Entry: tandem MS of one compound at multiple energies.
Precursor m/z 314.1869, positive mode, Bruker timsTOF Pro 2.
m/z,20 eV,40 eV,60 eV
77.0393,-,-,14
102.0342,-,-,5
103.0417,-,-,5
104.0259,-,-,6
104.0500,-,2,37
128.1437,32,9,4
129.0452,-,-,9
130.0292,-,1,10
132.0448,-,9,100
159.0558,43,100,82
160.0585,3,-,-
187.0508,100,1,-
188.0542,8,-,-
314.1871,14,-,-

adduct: [M+H]+
fragments: 187.0508 C10H7N2O2+; 159.0558 C9H7N2O+; 130.0292 C8H4NO+; 128.1437 C8H18N+; 104.0500 C7H6N+; 77.0393 C6H5+
formula: C18H23N3O2
smiles: C1CC(CC)CCCN1C(=O)Cn1ncc2ccccc2c1=O
